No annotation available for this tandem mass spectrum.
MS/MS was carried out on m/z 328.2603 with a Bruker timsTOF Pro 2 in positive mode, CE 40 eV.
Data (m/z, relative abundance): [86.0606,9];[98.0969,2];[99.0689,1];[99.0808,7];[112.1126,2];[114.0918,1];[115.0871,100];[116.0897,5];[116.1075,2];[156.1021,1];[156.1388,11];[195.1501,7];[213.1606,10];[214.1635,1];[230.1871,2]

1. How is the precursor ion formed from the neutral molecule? [M+H]+
2. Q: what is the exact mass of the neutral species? 327.2522
3. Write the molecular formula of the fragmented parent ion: C17H34N3O3+
4. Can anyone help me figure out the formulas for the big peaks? 213.1606 C11H21N2O2+, 156.1388 C9H18NO+, 115.0871 C5H11N2O+, 99.0808 C6H11O+, 86.0606 C4H8NO+
5. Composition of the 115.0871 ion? C5H11N2O+
6. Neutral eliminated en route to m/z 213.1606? C6H13NO
7. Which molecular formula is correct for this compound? C17H33N3O3
8. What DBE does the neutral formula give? 3
9. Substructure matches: amide, tertiary amine, morpholine
10. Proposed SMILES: CC1CN(C(C)CNC(=O)CNC(=O)CC(C)(C)C)CC(C)O1
11. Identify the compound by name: N-({[2-(2,6-dimethylmorpholin-4-yl)propyl]carbamoyl}methyl)-3,3-dimethylbutanamide
